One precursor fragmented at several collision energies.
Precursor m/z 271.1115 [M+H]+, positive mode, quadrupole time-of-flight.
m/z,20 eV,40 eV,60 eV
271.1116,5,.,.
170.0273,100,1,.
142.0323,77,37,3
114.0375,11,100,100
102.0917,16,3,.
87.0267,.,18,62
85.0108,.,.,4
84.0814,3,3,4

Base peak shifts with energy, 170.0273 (C7H8NO2S+) first, then 114.0375 (C5H8NS+) at the top of the ramp.
Fragments	170.0273 C7H8NO2S+, 142.0323 C6H8NOS+, 114.0375 C5H8NS+, 102.0917 C5H12NO+
Formula	C12H18N2O3S
Smiles	Cc1sc(=O)n(CC(=O)N2CCCC(O)C2)c1C
